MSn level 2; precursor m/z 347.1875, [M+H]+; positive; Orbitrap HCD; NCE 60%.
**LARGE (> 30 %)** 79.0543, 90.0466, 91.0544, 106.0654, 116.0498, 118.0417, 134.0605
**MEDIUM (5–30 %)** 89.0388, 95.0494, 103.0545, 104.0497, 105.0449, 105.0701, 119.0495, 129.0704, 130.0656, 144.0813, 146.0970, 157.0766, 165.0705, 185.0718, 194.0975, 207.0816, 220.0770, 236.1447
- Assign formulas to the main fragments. 134.0605 C8H8NO+, 119.0495 C8H7O+, 118.0417 C8H6O+, 116.0498 C8H6N+, 106.0654 C7H8N+, 91.0544 C7H7+, 90.0466 C7H6+, 79.0543 C6H7+
- Mass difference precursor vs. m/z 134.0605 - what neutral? C13H15N3
- Formula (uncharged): C21H22N4O
- Degrees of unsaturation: 13
- Give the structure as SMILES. CC(C)c1ccc(C=NNC(=O)c2cccc(Cn3cccn3)c2)cc1
